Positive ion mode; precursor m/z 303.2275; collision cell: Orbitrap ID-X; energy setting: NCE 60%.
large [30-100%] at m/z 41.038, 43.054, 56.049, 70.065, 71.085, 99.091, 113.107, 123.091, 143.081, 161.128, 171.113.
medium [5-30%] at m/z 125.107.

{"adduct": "[M+H]+", "neutral_mass": "302.2206", "formula": "C15H30N2O4", "groups": "alcohol; tertiary amine; carbamate; piperazine", "smiles": "C(C)(C)(CC)OCC(O)CN1CCN(C(=O)OCC)CC1"}
